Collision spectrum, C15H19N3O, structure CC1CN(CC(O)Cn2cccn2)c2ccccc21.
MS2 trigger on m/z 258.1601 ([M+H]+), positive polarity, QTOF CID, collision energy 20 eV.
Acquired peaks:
m_z: [125.071, 146.097, 172.112, 190.123, 240.150, 258.160]
rel: [1000, 220, 141, 113, 119, 229]
